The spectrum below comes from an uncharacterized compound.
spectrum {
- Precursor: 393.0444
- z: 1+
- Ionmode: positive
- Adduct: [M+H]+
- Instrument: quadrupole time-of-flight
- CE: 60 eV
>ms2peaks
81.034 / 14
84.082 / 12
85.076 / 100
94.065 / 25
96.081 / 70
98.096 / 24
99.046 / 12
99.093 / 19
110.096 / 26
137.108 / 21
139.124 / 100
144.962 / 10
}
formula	C15H18Cl2N2O4S
groups	carboxylic acid; tertiary amine; sulfonamide; benzene ring; piperazine; aryl chloride
smiles	O=C(O)C(C1CC1)N1CCN(S(=O)(=O)c2ccc(Cl)c(Cl)c2)CC1
